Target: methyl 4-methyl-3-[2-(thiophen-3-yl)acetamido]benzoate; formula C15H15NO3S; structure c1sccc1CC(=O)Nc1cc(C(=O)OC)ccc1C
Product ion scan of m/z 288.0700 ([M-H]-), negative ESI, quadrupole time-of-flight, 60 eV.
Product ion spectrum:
m/z (Th): 94.9948,105.0586,122.9895,131.0369,149.0499,164.0733
INTENSITY: 10,100,7,24,3,2
ann: C5H3S-,C7H7N-,C6H3OS-,C8H5NO-,-,C9H10NO2-
Collision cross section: 171.9
